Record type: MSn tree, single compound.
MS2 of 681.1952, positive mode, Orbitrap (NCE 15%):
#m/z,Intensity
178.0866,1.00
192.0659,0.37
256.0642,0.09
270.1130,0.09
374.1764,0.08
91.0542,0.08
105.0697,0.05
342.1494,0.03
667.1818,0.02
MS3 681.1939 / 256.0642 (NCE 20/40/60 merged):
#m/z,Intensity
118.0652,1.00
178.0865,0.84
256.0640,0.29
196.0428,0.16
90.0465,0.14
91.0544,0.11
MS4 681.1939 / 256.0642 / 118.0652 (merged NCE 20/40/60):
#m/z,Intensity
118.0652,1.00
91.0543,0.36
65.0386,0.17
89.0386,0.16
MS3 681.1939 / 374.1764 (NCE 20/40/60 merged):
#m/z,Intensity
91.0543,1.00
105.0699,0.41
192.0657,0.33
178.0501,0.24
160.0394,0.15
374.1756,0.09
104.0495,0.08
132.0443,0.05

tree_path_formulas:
C34H37N2O9S2+, minus C23H23NO5S gives C11H14NO4S+, minus C3H6O4S gives C8H8N+
adduct: [M+H]+
formula: C34H36N2O9S2
name: PTP1B-IN-2
smiles: COC(=O)CN(c1ccc(CN(c2ccc(OCc3ccc(C)cc3)c(C(=O)OC)c2)S(=O)(=O)Cc2ccccc2)cc1)S(C)(=O)=O
